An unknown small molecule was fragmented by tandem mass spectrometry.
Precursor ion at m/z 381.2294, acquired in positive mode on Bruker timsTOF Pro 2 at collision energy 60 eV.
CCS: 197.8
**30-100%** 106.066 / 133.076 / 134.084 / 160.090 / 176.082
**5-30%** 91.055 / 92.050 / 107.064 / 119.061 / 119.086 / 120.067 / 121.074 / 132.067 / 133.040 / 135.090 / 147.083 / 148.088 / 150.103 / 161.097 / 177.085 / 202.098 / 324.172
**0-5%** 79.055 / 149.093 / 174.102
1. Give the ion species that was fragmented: [M+H]+
2. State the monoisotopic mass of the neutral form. 380.2212
3. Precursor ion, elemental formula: C22H29N4O2+
4. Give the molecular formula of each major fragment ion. 176.082 C9H10N3O+, 161.097 C11H13O+, 150.103 C8H12N3+, 148.088 C8H10N3+, 134.084 C8H10N2+, 133.076 C8H9N2+, 119.086 C9H11+, 119.061 C7H7N2+
5. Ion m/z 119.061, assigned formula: C7H7N2+
6. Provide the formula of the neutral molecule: C22H28N4O2
7. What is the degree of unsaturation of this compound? 11
8. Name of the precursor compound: 5,6-dimethyl-N-{[6-(4-methylpiperazin-1-yl)pyridin-3-yl]methyl}-2,3-dihydro-1-benzofuran-2-carboxamide
9. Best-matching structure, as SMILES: Cc1cc2c(cc1C)OC(C(=O)NCc1ccc(N3CCN(C)CC3)nc1)C2
